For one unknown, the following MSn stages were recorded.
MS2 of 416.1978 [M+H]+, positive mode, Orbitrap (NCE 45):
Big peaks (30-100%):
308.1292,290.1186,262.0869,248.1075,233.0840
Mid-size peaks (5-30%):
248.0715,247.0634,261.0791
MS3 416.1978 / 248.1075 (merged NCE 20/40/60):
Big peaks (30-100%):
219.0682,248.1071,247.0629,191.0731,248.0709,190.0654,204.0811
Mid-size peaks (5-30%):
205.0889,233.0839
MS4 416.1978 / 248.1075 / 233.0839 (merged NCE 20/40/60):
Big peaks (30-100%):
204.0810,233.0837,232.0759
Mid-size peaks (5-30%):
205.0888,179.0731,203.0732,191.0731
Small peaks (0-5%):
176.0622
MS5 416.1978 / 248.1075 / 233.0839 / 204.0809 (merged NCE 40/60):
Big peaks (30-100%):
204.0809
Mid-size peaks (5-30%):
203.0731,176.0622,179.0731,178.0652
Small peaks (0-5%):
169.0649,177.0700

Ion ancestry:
C25H26N3O3+, minus C8H12N2O2 gives C17H14NO+, minus CH3 gives C16H11NO+, minus CHO gives C15H10N+
What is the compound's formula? C25H25N3O3
Molecular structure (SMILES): CCOc1cc(C(Nc2cc(C)ccn2)c2ccc3cccnc3c2O)ccc1OC
